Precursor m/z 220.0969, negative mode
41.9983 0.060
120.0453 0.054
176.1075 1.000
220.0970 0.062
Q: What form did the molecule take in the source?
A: [M-H]-
Q: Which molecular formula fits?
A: C12H15NO3
Q: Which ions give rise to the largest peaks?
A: 176.1075 C11H14NO-, 120.0453 C7H6NO-, 41.9983 CNO-
Q: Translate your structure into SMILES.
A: OC(=O)c1ccccc1C(=O)NC(C)(C)C
Q: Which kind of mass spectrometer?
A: Orbitrap ID-X, MSn scans merged into one pseudo-MS2
Q: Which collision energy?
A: NCE 20/30/40/60 merged
